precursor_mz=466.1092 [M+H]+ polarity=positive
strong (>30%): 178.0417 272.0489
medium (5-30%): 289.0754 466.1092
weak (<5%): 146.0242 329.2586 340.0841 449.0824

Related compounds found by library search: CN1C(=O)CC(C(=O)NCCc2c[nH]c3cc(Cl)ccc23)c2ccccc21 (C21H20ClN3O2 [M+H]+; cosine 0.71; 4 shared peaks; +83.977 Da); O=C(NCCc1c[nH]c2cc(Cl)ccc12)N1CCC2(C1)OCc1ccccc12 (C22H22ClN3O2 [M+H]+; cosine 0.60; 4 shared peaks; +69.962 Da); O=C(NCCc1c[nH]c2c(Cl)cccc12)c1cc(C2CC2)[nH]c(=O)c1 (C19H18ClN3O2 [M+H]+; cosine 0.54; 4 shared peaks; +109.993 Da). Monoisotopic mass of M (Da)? 465.1026. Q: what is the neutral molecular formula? C23H20ClN5O2S. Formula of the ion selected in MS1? C23H21ClN5O2S+. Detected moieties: amide; benzene ring; indole; aryl chloride. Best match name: N-(3-{[2-(5-CHLORO-1H-INDOL-3-YL)ETHYL]CARBAMOYL}PHENYL)-5-CYCLOPROPYL-1,3,4-THIADIAZOLE-2-CARBOXAMIDE. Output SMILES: O=C(NCCc1c[nH]c2ccc(Cl)cc12)c1cccc(NC(=O)c2nnc(C3CC3)s2)c1. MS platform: Orbitrap ID-X. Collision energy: NCE 20%.
